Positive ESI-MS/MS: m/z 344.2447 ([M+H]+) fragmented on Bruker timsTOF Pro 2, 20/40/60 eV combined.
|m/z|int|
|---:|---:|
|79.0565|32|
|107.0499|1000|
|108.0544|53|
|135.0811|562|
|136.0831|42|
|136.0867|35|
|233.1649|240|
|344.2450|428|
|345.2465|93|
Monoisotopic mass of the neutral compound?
343.2372
Ion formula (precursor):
C19H30N5O+
The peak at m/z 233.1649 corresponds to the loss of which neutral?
C5H9N3
Anything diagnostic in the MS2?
107.0499 = hydroxybenzyl
What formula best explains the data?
C19H29N5O
What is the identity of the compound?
1-[(4-ethoxyphenyl)methyl]-4-[(5-ethyl-4-methyl-4H-1,2,4-triazol-3-yl)methyl]piperazine
Compound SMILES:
c1(CN2CCN(Cc3nnc(CC)n3C)CC2)ccc(OCC)cc1
